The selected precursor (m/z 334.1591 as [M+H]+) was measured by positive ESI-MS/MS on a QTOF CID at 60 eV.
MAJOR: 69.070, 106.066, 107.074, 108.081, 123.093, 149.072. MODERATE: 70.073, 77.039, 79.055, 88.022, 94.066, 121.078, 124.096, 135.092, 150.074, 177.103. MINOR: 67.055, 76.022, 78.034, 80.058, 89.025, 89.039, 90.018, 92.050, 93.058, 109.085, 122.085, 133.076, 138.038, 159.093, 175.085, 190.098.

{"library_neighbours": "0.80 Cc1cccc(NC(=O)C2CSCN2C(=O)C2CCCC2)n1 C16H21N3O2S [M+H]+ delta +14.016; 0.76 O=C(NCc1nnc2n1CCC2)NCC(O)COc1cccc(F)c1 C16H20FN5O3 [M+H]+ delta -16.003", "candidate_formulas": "C25H19N (+0.2 ppm), C17H23N3O2S (+2.2 ppm), C10H23F3N5O2P (-7.0 ppm); 47 CHNOPSFCl formulas within 10 ppm", "formula": "C17H23N3O2S", "precursor_ion": "C17H24N3O2S+", "fragments": "149.072 C8H9N2O+; 123.093 C7H11N2+; 107.074 C7H9N+; 106.066 C7H8N+; 69.070 C5H9+", "rdbe": "8", "smiles": "C1SCN(C(=O)C2CCCC2)C1C(=O)NCc1ccc(C)nc1"}
